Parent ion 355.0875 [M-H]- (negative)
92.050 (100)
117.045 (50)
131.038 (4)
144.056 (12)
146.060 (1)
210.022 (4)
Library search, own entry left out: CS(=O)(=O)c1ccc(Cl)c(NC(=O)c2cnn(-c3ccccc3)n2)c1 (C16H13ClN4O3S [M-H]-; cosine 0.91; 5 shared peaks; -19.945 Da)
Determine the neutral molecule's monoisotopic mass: 356.0943
Formulas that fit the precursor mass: C13H19ClF2N2O5 (-0.8 ppm), C17H16N4O3S (+1.3 ppm), C9H14F6N4O4 (+8.0 ppm); 115 CHNOPSFCl formulas within 10 ppm
Molecular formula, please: C17H16N4O3S
What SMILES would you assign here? c1cc(S(C)(=O)=O)cc(NC(=O)c2cnn(-c3ccccc3)n2)c1C
Compound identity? N-(5-methanesulfonyl-2-methylphenyl)-2-phenyl-2H-1,2,3-triazole-4-carboxamide
Instrument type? Bruker timsTOF Pro 2
CE: 40 eV
CCS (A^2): 202.3
